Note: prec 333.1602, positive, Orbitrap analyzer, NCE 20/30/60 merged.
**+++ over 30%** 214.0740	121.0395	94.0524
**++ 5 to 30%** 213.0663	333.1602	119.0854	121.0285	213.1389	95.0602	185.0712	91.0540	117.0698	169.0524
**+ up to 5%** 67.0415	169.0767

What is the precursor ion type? [M+H]+
Which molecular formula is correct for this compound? C21H20N2O2
Functional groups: amide, benzene ring, pyridine
Connectivity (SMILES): CCc1ccccc1COc1ccccc1C(=O)Nc1cccnc1
What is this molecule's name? Ly93
